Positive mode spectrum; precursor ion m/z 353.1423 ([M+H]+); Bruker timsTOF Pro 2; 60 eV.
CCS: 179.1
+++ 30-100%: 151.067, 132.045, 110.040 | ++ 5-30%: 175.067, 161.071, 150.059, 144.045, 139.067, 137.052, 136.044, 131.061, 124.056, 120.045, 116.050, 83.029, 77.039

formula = C19H17FN4O2
smiles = C1(=O)CCN(Cc2nc3ccccc3c(=O)n2C)c2ccc(F)cc2N1
